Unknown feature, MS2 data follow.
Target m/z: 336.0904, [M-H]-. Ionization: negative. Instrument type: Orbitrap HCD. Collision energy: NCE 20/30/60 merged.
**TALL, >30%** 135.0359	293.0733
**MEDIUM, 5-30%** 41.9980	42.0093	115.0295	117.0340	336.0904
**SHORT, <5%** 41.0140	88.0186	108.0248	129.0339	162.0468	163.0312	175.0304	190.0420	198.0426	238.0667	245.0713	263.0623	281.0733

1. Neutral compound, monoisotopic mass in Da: 337.0975
2. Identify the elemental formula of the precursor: C17H11FN5O2-
3. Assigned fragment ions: 198.0426 C9H4N5O-, 117.0340 C8H5O-, 41.9980 CNO-
4. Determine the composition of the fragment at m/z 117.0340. C8H5O-
5. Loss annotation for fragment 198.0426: C8H7FO
6. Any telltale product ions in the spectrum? 41.9980 = cyanate
7. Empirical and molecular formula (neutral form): C17H12FN5O2
8. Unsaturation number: 14
9. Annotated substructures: amide, benzene ring, furan, aryl fluoride
10. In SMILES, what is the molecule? O=C(NCc1nnnn1-c1ccc(F)cc1)c1cc2ccccc2o1
